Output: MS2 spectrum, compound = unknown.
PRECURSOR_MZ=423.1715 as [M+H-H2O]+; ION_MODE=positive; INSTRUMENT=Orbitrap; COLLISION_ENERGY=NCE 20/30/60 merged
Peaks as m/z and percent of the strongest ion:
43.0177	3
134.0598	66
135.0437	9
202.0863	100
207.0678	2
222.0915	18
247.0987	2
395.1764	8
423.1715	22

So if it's [M+H-H2O]+, the molecule itself is 423.1715 + 17.0033 = 440.1748 Da.
Neutral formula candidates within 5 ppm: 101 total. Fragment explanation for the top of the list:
C24H25FN2O5 +0.1 ppm, 100%
C20H30ClN4O3P +0.9 ppm, 99%
C14H23F3N8O5 +1.0 ppm, 99%
C17H25FN8O3S -1.5 ppm, 100%
C27H24N2O4 +2.7 ppm, 100%
Fragment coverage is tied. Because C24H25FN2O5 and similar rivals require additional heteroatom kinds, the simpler C27H24N2O4 is chosen (+2.7 ppm; RDBE 17).
Formulas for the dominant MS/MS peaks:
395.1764 C26H23N2O2+, loss of carbon monoxide (CO)
222.0915 C15H12NO+, loss of C12H11NO2
202.0863 C12H12NO2+, loss of C15H11NO
135.0437 C8H7O2+, loss of C19H16N2O
134.0598 C8H8NO+, loss of C19H15NO2
Each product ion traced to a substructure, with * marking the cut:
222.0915 *N1C(=O)C(*)(c2ccc(C)cc2)c2ccccc21
202.0863 *Cc1nc(-c2ccc(OC)cc2)oc1C
Formula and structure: C27H24N2O4; COc1ccc(-c2nc(CN3C(=O)C(O)(c4ccc(C)cc4)c4ccccc43)c(C)o2)cc1
